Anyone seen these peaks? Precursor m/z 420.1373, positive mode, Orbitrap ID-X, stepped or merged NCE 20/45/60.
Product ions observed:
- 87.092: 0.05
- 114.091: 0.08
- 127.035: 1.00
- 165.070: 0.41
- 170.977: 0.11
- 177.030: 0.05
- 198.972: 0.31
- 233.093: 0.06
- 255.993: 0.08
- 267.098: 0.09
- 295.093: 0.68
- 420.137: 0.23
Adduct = [M+H]+
Formula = C20H19F2N3O5
Class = Pyridinecarboxylic acids and derivatives
Smiles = O=C1c2c(O)c(=O)c(C(=O)NCc3ccc(F)cc3F)cn2CC2OCCC(C)N12
Name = Dolutegravir
